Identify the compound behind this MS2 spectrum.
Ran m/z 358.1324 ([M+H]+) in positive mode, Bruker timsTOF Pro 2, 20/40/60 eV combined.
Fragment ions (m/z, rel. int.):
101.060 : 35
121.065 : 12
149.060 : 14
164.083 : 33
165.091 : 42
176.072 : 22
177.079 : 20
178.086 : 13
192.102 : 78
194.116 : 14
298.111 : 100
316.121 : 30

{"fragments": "298.111 C14H20NO4S+; 192.102 C11H14NO2+; 165.091 C10H13O2+; 164.083 C10H12O2+; 101.060 C5H9O2+", "neutral_losses": "C2H4O2 (acetic acid) to 298.111", "diagnostic_ions": "121.065 = methoxybenzyl", "formula": "C16H23NO6S", "groups": "ester, methoxy, sulfonamide, benzene ring", "smiles": "COc1cc2c(cc1OC)CN(S(=O)(=O)CCCOC(C)=O)CC2"}
